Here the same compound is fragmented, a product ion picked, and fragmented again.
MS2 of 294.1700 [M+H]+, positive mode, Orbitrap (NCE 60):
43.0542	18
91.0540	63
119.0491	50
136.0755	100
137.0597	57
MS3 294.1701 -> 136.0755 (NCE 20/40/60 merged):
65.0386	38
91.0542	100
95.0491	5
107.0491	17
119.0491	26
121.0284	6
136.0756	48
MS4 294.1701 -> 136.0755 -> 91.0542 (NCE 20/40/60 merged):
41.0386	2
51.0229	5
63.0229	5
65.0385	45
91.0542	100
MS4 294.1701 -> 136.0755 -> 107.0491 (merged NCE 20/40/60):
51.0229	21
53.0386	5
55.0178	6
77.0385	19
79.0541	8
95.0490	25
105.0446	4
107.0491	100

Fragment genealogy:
C16H24NO4+ -(C8H14O3)-> C8H10NO+ -(CH3NO)-> C7H7+
C16H24NO4+ -(C8H14O3)-> C8H10NO+ -(CH3N)-> C7H7O+
1. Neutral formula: C16H23NO4
2. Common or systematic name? Defensamide
3. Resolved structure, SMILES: C(=O)(CCCCC)NC(Cc1ccc(O)cc1)C(=O)OC
